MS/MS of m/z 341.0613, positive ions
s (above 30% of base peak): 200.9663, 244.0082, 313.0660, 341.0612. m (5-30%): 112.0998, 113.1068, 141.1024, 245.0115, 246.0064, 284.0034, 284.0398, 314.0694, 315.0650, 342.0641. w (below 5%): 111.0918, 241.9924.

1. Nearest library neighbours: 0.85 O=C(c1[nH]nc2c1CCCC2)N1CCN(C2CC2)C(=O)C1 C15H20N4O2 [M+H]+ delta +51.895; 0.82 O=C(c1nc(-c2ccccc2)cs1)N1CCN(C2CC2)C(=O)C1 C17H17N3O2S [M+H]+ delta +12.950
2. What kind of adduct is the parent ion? [M+H]+
3. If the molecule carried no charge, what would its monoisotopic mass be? 340.0535
4. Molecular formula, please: C13H17BrN4O2
5. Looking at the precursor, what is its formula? C13H18BrN4O2+
6. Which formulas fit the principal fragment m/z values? 313.0660 C12H18BrN4O+; 284.0398 C11H15BrN3O+; 284.0034 C10H11BrN3O2+; 244.0082 C8H11BrN3O+; 200.9663 C6H6BrN2O+; 141.1024 C7H13N2O+; 113.1068 C6H13N2+; 112.0998 C6H12N2+
7. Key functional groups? amide; lactam; piperazine; pyrazole; aryl bromide
8. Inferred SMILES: C1(=O)CN(C(=O)c2[nH]nc(CC)c2Br)CCN1C1CC1
9. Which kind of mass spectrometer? Bruker timsTOF Pro 2
10. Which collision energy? 20 eV
11. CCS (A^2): 171.0
